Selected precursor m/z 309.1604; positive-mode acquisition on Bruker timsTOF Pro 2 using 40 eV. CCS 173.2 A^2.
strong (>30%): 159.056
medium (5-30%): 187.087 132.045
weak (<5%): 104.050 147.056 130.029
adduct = [M+H]+
neutral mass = 308.1525
candidate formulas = C19H20N2O2 (+2.1 ppm), C14H21ClN6 (+4.9 ppm), C13H22F2N2O4 (-5.3 ppm), C16H24N2O2S (-8.8 ppm); 26 CHNOPSFCl formulas within 10 ppm
formula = C19H20N2O2
fragments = 187.087 C11H11N2O+; 159.056 C9H7N2O+
groups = benzene ring
smiles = Cc1ccc(OCCCn2ncc3ccccc3c2=O)cc1C
